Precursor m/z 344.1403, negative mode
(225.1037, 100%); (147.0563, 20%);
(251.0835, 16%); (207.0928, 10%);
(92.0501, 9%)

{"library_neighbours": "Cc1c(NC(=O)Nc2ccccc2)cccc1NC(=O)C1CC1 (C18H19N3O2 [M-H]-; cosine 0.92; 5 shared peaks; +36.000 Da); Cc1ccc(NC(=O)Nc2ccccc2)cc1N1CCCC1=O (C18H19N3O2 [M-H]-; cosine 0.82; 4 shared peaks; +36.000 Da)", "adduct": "[M-H]-", "candidate_formulas": "C21H19N3O2 (-0.4 ppm), C10H24FN5O5S (-1.9 ppm), C16H20ClN7 (+2.0 ppm), C11H25F2N5OS2 (+2.1 ppm), C12H25ClFN3O5 (+2.6 ppm); 29 CHNOPSFCl formulas within 5 ppm", "formula": "C21H19N3O2", "fragments": "251.0835 C15H11N2O2-, 225.1037 C14H13N2O-, 207.0928 C14H11N2-, 147.0563 C8H7N2O-, 92.0501 C6H6N-", "rdbe": "14", "groups": "amide; urea; benzene ring", "smiles": "c1cccc(NC(=O)Nc2ccc(NC(=O)c3ccccc3)c(C)c2)c1", "instrument": "Orbitrap ID-X", "collision_energy": "NCE 45%"}
